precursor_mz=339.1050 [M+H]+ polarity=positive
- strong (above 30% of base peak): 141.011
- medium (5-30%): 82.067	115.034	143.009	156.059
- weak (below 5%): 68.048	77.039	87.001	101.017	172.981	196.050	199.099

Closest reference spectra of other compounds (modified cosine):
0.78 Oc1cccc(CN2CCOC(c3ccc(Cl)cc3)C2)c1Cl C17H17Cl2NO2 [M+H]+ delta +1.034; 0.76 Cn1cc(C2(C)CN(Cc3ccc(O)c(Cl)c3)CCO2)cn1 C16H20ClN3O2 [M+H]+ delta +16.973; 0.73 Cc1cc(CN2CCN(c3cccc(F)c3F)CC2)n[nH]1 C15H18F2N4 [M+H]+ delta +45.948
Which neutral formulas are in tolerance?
C12H17ClF6N2 (-2.1 ppm), C15H19ClN4OS (+2.7 ppm), C13H21ClFN2O3P (+4.4 ppm), C8H20ClFN4O7 (-8.1 ppm); 88 CHNOPSFCl formulas within 10 ppm
Formula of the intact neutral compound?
C15H19ClN4OS
Assigned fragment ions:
156.059 C6H10N3S+; 101.017 C3H5N2S+; 82.067 C5H8N+; 77.039 C6H5+
Neutral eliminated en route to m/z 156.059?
C9H10ClNO
Any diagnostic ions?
77.039 = phenyl
Annotated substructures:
phenol; tertiary amine; benzene ring; aryl chloride
Please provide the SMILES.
C1CCN(c2nc(C)ns2)CCN1Cc1cc(O)cc(Cl)c1
Instrument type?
Bruker timsTOF Pro 2
Which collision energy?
40 eV
Collision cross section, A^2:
173.9
